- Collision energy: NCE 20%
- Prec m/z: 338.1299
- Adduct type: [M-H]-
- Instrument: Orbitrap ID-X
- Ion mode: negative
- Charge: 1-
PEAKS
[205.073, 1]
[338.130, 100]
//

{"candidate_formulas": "C22H17N3O (0.0 ppm), C12H26N3O4PS (-2.9 ppm), C19H18FN3O2 (-3.3 ppm), C15H14FN9 (+4.6 ppm), C20H22NO2P (-4.8 ppm); 26 CHNOPSFCl formulas within 5 ppm", "formula": "C22H17N3O"}
